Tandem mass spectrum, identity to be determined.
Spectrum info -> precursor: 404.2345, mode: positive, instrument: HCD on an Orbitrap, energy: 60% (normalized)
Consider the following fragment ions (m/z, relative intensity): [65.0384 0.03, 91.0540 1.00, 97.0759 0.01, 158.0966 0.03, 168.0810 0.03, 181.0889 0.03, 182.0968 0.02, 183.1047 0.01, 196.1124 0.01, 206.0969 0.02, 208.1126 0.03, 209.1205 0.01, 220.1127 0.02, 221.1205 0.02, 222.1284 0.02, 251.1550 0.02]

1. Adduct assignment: [M+H]+
2. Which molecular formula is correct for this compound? C25H29N3O2
3. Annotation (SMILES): N(CC1CC2c3cccc4c3c(cn4C)CC2N(C)C1)C(=O)OCc1ccccc1
4. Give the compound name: metergoline
